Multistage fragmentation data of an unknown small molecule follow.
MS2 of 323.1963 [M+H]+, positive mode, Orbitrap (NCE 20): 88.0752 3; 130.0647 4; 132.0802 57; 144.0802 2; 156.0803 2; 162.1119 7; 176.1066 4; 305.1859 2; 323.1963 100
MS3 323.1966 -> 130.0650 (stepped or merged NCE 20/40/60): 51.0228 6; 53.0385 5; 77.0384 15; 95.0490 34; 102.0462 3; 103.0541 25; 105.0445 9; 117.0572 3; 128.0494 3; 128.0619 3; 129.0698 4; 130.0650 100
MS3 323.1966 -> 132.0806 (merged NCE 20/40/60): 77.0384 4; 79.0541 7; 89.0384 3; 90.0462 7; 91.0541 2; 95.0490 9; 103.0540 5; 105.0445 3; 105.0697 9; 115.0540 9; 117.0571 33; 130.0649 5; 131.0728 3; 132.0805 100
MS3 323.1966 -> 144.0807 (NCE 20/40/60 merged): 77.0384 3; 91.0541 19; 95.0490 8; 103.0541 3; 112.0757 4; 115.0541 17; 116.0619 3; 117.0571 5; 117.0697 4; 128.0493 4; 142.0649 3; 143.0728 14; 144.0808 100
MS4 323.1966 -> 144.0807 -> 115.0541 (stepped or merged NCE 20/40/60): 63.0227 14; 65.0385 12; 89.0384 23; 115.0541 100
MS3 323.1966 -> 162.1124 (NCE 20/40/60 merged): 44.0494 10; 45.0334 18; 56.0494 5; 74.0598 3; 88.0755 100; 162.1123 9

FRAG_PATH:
C17H27N2O4+ -(C8H19NO4)-> C9H8N+
C17H27N2O4+ -(C8H17NO4)-> C9H10N+
C17H27N2O4+ -(C7H17NO4)-> C10H10N+ -(CH3N)-> C9H7+
C17H27N2O4+ -(C10H11NO)-> C7H16NO3+
Give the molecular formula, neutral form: C17H26N2O4. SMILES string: COCC(O)CN(CCO)CC(O)Cn1ccc2ccccc21. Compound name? 1-[(2-HYDROXY-3-METHOXYPROPYL)(2-HYDROXYETHYL)AMINO]-3-(1H-INDOL-1-YL)PROPAN-2-OL.
